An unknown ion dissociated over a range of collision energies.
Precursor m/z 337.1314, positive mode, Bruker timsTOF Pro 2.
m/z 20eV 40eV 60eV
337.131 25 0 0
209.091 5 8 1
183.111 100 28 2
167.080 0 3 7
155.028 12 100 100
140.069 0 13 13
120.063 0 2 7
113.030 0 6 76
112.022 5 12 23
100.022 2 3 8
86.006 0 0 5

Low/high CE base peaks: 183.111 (C7H14F3N2+) / 155.028 (C6H7N2OS+).
State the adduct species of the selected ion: [M+H]+. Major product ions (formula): 183.111 C7H14F3N2+, 155.028 C6H7N2OS+, 140.069 C5H9F3N+. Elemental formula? C13H19F3N4OS. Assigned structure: Cc1ncc(CNC(=O)N2CCN(C(C)C(F)(F)F)CC2)s1.
